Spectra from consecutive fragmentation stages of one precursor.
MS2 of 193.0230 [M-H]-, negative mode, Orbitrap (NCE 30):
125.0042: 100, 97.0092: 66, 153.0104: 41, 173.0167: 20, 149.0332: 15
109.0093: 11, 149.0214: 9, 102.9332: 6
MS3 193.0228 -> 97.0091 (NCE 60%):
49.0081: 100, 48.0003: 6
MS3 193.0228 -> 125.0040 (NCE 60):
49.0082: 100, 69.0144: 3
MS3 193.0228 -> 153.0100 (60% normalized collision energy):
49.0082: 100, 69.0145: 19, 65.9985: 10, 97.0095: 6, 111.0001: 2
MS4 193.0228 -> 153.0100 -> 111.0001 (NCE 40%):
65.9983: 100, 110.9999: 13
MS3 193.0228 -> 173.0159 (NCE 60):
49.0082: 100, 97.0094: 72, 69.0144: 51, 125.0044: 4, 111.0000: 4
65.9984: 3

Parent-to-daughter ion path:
C6H4F3N2O2- -(F2H2)-> C6H2FN2O2- -(C2H2O)-> C4FN2O-
C6H4F3N2O2- -(FH)-> C6H3F2N2O2-
formula	C6H5F3N2O2
smiles	Cc1[nH]nc(C(F)(F)F)c1C(=O)O
